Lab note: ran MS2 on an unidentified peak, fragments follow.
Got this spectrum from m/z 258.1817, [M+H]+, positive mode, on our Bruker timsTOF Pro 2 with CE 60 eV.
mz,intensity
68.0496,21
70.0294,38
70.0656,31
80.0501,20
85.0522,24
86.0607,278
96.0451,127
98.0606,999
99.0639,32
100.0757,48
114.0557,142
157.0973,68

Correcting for [M+H]+, the parent compound comes out at 258.1817 - 1.0073 = 257.1744 Da.
3 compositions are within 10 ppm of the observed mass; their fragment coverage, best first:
C12H23N3O3 +1.9 ppm, 98%
C10H20FN7 -7.8 ppm, 87%
C12H23F4N -8.7 ppm, 0%
Only C12H23N3O3 explains m/z 114.0557, assigning it to C5H8NO2+; C10H20FN7 does not.
The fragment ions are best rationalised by C12H23N3O3 (delta +1.9 ppm, RDBE 3).
Fragment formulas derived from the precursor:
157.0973 C7H13N2O2+, loss of C5H11NO
114.0557 C5H8NO2+, loss of C7H16N2O
100.0757 C5H10NO+, loss of C7H14N2O2; methylene-morpholinium
98.0606 C5H8NO+, loss of C7H16N2O2
96.0451 C5H6NO+, loss of C7H18N2O2
86.0607 C4H8NO+, loss of C8H16N2O2
70.0656 C4H8N+, loss of C8H16N2O3
70.0294 C3H4NO+, loss of C9H20N2O2
Proposed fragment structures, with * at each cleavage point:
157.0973 *CN1CCOC(C(=O)NC)C1
100.0757 *C(=O)NC(C)(C)C
98.0606 *C(=O)NC(C)(C)C
70.0656 *NC(C)(C)C
Answer: 4-[(tert-butylcarbamoyl)methyl]-N-methylmorpholine-2-carboxamide; C12H23N3O3; CNC(=O)C1CN(CC(=O)NC(C)(C)C)CCO1
